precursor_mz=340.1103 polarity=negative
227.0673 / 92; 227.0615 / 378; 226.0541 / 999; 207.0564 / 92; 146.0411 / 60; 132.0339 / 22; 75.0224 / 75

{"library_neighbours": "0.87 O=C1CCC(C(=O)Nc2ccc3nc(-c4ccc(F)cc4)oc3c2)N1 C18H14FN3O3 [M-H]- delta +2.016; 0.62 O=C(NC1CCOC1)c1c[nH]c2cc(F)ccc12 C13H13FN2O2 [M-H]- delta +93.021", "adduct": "[M-H]-", "neutral_mass": "341.1176", "formula": "C18H16FN3O3", "fragments": "207.0564 C13H7N2O-, 75.0224 C6H3-", "groups": "amide; benzene ring; aryl fluoride", "smiles": "CCC(=O)NCC(=O)Nc1ccc2nc(-c3ccc(F)cc3)oc2c1", "instrument": "Bruker timsTOF Pro 2", "collision_energy": "60 eV", "ccs": "197.2"}
